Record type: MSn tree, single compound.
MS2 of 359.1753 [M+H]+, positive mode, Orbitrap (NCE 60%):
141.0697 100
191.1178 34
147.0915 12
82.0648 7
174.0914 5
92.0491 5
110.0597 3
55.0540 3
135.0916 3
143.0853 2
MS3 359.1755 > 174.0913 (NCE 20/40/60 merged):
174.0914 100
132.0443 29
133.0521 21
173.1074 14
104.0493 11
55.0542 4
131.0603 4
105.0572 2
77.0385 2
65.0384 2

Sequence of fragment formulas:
C23H23N2O2+ -(C12H11NO)-> C11H12NO+
1. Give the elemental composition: C23H22N2O2
2. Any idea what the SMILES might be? O=C(Cc1cccc2ccccc12)Nc1cccc(N2CCCCC2=O)c1
